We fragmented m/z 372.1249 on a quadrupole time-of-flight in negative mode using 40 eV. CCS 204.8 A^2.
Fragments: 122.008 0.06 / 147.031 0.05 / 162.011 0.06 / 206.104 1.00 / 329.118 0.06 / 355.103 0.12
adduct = [M-H]-
neutral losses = CHNO (isocyanic acid) to 329.118
formula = C16H19N7O2S
smiles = CN(C)CCn1ccc(C(=O)Nc2nc(-c3c[nH]c(C(N)=O)c3)cs2)n1
name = N-[4-(5-carbamoyl-1H-pyrrol-3-yl)-1,3-thiazol-2-yl]-1-[2-(dimethylamino)ethyl]-1H-pyrazole-3-carboxamide
